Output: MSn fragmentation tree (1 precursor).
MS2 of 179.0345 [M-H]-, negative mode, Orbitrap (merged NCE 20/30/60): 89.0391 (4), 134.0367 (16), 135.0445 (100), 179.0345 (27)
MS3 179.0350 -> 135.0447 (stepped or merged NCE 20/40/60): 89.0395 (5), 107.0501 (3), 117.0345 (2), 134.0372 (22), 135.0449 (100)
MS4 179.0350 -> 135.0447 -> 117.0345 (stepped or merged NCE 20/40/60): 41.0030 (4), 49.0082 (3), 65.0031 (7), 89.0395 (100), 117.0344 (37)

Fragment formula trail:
C9H7O4- -(CO2)-> C8H7O2- -(H2O)-> C8H5O-
{"formula": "C9H8O4", "class": "Cinnamic acids and derivatives / Hydroxycinnamic acids and derivatives", "smiles": "O=C(O)C=Cc1ccc(O)c(O)c1", "name": "caffeic acid"}
